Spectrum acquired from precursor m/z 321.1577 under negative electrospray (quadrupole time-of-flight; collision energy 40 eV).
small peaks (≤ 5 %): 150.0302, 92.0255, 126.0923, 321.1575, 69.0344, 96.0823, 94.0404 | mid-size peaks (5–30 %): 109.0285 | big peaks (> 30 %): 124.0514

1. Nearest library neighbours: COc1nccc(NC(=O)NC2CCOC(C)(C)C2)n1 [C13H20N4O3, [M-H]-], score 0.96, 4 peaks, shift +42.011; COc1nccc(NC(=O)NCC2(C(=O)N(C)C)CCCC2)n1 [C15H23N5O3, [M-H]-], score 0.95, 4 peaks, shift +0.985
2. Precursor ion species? [M-H]-
3. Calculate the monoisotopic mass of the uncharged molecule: 322.1641
4. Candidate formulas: C13H27N2O5P (-2.4 ppm), C15H22N4O4 (+2.7 ppm), C17H29Cl2F (+6.0 ppm); 27 CHNOPSFCl formulas within 10 ppm
5. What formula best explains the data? C15H22N4O4
6. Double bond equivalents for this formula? 7
7. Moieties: methoxy; urea; morpholine; pyrimidine
8. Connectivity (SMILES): COc1nccc(NC(=O)N2CC(C)OC3(CCOCC3)C2)n1
